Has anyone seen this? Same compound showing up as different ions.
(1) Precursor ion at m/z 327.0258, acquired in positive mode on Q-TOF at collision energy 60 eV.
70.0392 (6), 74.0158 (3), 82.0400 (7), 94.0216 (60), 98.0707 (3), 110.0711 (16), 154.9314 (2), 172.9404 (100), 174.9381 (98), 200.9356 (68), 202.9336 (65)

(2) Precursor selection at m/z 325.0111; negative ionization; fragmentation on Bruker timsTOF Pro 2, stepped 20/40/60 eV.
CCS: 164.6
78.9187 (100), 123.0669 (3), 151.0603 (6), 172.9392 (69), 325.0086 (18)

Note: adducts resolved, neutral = 326.0185 from 327.0258 as [M+H]+; 326.0184 from 325.0111 as [M-H]-.
formula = C12H12BrFN4O
fragments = from the [M-H]- precursor, 172.9392 C6H3BrF-; 151.0603 C6H7N4O-; 123.0669 C5H7N4-; 78.9187 Br-
smiles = CCn1cnnc1CNC(=O)c1cc(Br)ccc1F
